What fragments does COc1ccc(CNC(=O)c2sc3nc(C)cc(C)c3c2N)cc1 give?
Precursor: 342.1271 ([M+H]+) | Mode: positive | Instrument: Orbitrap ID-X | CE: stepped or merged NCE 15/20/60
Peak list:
m/z | Height
177.0483 | 100
342.1270 | 84
121.0647 | 37
205.0433 | 31
150.0372 | 26
176.0405 | 8
133.0759 | 6
178.0560 | 3
